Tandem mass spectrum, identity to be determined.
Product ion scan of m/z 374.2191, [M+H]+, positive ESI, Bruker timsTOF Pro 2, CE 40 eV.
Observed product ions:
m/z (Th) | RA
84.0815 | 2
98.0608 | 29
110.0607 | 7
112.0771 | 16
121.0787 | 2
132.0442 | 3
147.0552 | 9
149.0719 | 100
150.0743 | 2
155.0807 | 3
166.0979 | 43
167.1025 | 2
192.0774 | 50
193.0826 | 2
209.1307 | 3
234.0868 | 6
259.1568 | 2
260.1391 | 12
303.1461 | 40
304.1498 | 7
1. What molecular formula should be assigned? C19H27N5O3
2. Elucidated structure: O=C(N1CCCC1)N1CCC(C(=O)N2CCCC2c2ccc(O)nn2)CC1
